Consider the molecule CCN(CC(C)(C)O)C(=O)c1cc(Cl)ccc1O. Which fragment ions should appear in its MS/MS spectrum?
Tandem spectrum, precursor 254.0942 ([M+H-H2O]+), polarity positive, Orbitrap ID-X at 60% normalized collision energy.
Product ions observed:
msms:
  154.9893: 100  # C7H4ClO2+
  98.9993: 82  # C5H4Cl+
  100.1118: 60  # C6H14N+
  55.0540: 41  # C4H7+
  145.0049: 22
  72.0804: 16  # C4H10N+
  126.9942: 14  # C6H4ClO+
  44.0493: 14  # C2H6N+
  72.9837: 7
  85.0883: 3  # C5H11N+
  109.0283: 3  # C6H5O2+
  70.0649: 2  # C4H8N+
